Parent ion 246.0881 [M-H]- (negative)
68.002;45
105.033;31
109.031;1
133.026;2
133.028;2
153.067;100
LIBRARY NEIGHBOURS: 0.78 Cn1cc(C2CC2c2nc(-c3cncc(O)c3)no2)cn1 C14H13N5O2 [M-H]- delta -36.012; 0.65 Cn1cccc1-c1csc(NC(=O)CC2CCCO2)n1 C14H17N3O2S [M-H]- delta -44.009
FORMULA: C12H13N3O3
PRECURSOR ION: C12H12N3O3-
FRAGMENTS: 153.067 C7H9N2O2-, 68.002 C2N2O-
GROUPS: pyridine
SMILES: Oc1cncc(-c2noc(C3CCCCO3)n2)c1
INSTRUMENT: Bruker timsTOF Pro 2
COLLISION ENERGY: 60 eV
CCS: 159.2
